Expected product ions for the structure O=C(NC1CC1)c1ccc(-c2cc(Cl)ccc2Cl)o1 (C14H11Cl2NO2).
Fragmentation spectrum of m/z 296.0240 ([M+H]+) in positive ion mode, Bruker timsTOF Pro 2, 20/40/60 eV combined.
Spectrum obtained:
Product m/z	113.0388	146.9998	148.0077	182.9768	238.9666
relative abundance	11	3	28	100	83
ann	-	C9H4Cl+	C9H5Cl+	C9H5Cl2+	C11H5Cl2O2+
